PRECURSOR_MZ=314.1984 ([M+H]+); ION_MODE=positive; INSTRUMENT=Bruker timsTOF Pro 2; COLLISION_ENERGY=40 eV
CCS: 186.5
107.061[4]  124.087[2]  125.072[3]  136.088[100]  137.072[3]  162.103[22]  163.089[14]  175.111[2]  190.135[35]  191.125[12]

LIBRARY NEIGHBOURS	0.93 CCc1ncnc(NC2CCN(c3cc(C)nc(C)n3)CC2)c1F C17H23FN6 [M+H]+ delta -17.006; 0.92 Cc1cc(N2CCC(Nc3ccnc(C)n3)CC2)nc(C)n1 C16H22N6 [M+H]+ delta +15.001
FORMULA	C17H23N5O
FRAGMENTS	190.135 C11H16N3+, 162.103 C9H12N3+, 136.088 C7H10N3+
SMILES	n1ccc(CO)cc1NC1CCN(c2cc(CC)ncn2)CC1
NAME	(2-{[1-(6-ethylpyrimidin-4-yl)piperidin-4-yl]amino}pyridin-4-yl)methanol
